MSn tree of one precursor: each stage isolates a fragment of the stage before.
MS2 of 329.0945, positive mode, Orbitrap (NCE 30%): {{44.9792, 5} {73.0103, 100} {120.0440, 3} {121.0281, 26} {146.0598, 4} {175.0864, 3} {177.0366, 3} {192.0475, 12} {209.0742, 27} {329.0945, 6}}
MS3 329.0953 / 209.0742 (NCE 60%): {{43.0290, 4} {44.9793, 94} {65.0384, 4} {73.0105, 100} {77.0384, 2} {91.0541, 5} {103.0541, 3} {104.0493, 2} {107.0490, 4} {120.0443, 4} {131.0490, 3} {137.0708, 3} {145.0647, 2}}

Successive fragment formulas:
C17H17N2O3S+, minus C7H4O2 gives C10H13N2OS+
What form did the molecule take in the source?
[M+H]+
Which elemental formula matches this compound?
C17H16N2O3S
SMILES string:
O=C(NN=Cc1cccc(OC2CSC2)c1)c1ccccc1O
